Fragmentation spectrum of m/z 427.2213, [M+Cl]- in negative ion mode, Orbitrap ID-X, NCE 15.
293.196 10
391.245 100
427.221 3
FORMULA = C19H32N6O3
NEUTRAL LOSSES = ClH (hydrogen chloride) to 391.245
CLASS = Imidazopyrimidines / Purines and purine derivatives
SMILES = CC(C)CCNC(=O)Cn1c(NCCC(C)C)nc2c1c(=O)n(C)c(=O)n2C
